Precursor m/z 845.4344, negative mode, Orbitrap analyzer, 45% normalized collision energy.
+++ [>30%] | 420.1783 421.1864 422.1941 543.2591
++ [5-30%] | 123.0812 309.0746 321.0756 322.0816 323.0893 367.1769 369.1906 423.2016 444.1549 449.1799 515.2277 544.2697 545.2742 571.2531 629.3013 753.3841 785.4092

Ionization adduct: [M-H]-
What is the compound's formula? C46H62N4O11
Exercise: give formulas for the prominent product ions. 785.4092 C44H57N4O9-
Proposed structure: COC1C=COC2(C)Oc3c(C)c(O)c4c(O)c(c5c(c4c3C2=O)=NC2(CCN(CC(C)C)CC2)N=5)NC(=O)C(C)=CC=CC(C)C(O)C(C)C(O)C(C)C(OC(C)=O)C1C
What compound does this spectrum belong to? rifabutin
